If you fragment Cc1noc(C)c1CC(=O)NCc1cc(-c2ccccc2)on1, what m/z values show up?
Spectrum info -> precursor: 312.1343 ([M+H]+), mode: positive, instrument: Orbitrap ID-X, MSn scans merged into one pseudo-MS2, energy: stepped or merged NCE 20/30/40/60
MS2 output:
65.038 [38], 68.049 [53] C4H6N+, 95.049 [21] C6H7O+, 105.033 [26], 110.060 [40] C6H8NO+
138.055 [27] C7H8NO2+, 149.023 [53], 175.087 [100] C10H11N2O+
